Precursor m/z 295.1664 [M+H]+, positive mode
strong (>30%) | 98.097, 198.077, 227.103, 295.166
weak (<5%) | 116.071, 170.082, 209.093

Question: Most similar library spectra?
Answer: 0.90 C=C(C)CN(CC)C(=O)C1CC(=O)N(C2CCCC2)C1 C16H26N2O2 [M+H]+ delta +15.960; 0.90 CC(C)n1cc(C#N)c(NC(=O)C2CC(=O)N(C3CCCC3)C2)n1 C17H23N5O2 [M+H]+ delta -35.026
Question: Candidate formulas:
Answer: C12H23FN2O5 (+0.1 ppm), C16H18N6 (-0.6 ppm), C8H22N8O2S (+1.6 ppm), C15H22N2O4 (+4.0 ppm), C16H23FN2S (+8.6 ppm); 22 CHNOPSFCl formulas within 10 ppm
Question: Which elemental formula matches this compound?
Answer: C15H22N2O4
Question: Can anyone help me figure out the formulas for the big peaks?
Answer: 227.103 C10H15N2O4+, 198.077 C9H12NO4+, 170.082 C8H12NO3+, 116.071 C5H10NO2+, 98.097 C6H12N+
Question: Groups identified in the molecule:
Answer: carboxylic acid; amide; lactam; pyrrolidine
Question: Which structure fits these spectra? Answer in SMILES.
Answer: O=C(O)C1CCN(C(=O)C2CC(=O)N(C3CCCC3)C2)C1
Question: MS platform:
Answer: Bruker timsTOF Pro 2
Question: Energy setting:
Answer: 20 eV
Question: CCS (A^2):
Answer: 168.6
